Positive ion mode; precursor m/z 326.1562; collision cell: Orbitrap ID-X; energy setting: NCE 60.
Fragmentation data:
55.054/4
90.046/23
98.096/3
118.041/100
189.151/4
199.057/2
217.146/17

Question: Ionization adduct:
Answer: [M+H]+
Question: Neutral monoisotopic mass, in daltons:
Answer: 325.1500
Question: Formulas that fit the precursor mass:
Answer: C7H19F4N7O3 (+1.1 ppm), C11H22F2N5O2P (+3.1 ppm), C20H23NOS (-3.4 ppm), C13H28NO4PS (+3.9 ppm), C12H25ClFN5S (-4.3 ppm); 19 CHNOPSFCl formulas within 5 ppm
Question: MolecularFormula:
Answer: C20H23NOS
Question: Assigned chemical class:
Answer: Benzene and substituted derivatives / Benzoic acids and derivatives
Question: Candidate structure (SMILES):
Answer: c1cccc(SCc2ccc(C(=O)N3CCCCCC3)cc2)c1
